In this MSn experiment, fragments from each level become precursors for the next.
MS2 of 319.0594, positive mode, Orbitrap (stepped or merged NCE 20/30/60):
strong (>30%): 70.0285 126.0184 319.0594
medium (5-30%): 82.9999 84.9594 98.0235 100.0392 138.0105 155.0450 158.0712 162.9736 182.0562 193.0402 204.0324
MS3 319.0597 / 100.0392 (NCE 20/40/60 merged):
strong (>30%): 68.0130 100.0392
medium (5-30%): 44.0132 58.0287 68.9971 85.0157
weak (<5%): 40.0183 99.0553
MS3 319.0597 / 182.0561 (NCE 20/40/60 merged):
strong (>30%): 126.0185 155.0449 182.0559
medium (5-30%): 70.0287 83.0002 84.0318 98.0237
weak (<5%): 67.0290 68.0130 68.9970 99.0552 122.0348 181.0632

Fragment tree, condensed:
C14H12ClN4O3+, minus C10H6ClN3O gives C4H6NO2+
ADDUCT: [M+H]+
FORMULA: C14H11ClN4O3
SMILES: COc1cc(C(=O)Nc2cnn(-c3ccccc3Cl)c2)on1
